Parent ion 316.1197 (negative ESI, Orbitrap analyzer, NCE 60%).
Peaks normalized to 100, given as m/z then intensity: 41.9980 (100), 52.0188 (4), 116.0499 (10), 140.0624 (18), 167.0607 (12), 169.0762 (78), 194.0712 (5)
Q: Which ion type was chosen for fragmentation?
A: [M-H]-
Q: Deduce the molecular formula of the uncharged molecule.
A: C18H15N5O
Q: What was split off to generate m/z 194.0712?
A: C6H6N2O
Q: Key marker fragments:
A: 41.9980 = cyanate
Q: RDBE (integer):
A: 14
Q: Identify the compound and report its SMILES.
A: O=C(NN=Cc1cccnc1)c1[nH]nc2c1CCc1ccccc1-2
